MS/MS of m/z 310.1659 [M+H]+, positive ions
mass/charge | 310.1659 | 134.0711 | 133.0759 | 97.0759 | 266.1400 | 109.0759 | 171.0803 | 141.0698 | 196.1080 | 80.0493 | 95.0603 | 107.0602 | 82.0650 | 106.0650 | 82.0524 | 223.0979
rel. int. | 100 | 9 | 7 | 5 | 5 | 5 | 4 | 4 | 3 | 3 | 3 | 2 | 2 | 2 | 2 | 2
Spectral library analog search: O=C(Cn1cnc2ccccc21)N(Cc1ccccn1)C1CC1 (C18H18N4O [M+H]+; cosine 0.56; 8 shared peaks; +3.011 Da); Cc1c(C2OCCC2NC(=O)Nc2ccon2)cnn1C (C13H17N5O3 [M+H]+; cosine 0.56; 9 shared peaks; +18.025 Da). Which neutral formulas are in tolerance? C17H27NS2 (+0.4 ppm), C17H19N5O (-1.1 ppm), C14H25F2NO2S (+3.9 ppm); 11 CHNOPSFCl formulas within 5 ppm. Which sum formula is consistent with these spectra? C17H19N5O. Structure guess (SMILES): Cc1ccc(-c2nc3nc(C)cc(N4CCOCC4)n3n2)cc1. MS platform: Orbitrap ID-X, MSn scans merged into one pseudo-MS2. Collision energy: NCE 20/40/60 merged.
